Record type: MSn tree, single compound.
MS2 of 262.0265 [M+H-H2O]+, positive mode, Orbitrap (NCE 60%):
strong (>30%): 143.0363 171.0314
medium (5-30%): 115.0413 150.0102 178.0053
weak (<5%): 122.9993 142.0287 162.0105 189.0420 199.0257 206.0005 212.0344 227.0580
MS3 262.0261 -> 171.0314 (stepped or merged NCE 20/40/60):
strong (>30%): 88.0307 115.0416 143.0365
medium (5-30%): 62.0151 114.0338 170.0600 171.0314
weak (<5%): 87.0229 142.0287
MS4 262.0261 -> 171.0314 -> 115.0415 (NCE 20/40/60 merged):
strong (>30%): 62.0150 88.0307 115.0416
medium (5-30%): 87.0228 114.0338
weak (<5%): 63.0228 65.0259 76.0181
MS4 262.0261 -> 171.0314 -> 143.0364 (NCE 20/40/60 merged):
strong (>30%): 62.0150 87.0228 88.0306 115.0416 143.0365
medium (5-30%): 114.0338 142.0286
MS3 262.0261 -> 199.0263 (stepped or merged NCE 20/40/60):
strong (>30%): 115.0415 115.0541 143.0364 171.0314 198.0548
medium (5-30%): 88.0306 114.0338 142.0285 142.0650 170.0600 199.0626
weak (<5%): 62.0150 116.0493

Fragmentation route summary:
C13H9ClNO3+ -(C3H4ClO)-> C10H5NO2+ -(C2O2)-> C8H5N+
C13H9ClNO3+ -(C3H4ClO)-> C10H5NO2+ -(CO)-> C9H5NO+
C13H9ClNO3+ -(C2H4Cl)-> C11H5NO3+
{"formula": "C13H10ClNO4", "name": "4-(8-chloro-2,3-dihydro-1,4-benzodioxin-6-yl)-1H-pyrrole-3-carboxylic acid", "smiles": "O=C(O)c1c[nH]cc1-c1cc(Cl)c2c(c1)OCCO2"}
